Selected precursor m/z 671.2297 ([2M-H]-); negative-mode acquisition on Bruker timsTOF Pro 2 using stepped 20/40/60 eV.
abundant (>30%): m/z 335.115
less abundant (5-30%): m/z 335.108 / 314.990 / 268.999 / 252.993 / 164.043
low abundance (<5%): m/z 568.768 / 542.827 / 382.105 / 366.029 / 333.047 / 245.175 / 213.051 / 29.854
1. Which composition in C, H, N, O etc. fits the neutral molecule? C16H15F3N4O
2. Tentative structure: Cc1c(C(F)(F)F)n[nH]c1NC(=O)Cc1c[nH]c2cccc(C)c12
